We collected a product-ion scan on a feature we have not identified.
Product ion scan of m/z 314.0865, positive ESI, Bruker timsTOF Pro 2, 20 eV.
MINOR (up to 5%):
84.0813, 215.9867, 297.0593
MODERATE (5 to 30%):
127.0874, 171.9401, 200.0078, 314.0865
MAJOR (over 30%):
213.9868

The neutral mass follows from [M+H]+ as 314.0865 - 1.0073 = 313.0792 Da.
The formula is C13H20BrN3O (+0.8 ppm, RDBE 5).
Main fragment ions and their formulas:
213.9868 C8H9BrNO+, loss of C5H12N2
171.9401 C5H3BrNO+, loss of C8H18N2
127.0874 C6H11N2O+, loss of C7H10BrN
Observed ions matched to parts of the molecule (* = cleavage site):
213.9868 *C(=O)c1cc(Br)cn1C(C)C
171.9401 *C(=O)c1cc(Br)cn1*
127.0874 *C(=O)N1CCC(N)CC1
Compound: CC(C)n1cc(Br)cc1C(=O)N1CCC(N)CC1; Formula: C13H20BrN3O
